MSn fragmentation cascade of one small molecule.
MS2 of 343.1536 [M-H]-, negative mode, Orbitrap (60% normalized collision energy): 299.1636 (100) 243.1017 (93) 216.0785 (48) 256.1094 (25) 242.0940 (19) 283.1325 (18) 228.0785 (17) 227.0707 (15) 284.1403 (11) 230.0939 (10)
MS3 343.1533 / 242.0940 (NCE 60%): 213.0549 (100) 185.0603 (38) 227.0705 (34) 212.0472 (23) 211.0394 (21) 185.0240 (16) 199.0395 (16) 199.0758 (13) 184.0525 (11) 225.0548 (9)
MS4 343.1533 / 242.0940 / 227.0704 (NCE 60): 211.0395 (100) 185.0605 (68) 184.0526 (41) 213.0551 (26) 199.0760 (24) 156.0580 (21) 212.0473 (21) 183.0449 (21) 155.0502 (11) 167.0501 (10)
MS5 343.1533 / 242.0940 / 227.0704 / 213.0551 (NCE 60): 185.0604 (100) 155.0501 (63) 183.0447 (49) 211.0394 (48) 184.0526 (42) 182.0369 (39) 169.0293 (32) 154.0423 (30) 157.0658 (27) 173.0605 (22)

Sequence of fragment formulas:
C20H23O5-, minus C5H9O2 gives C15H14O3-, minus CH3 gives C14H11O3-, minus CH2 gives C13H9O3-
FORMULA	C20H24O5
CLASS	Lipids and lipid-like molecules > Prenol lipids > Terpene lactones
NAME	Galdosol
SMILES	CC(C)c1cc2c(c(O)c1O)C13CCCC(C)(C)C1C(OC3=O)C2=O
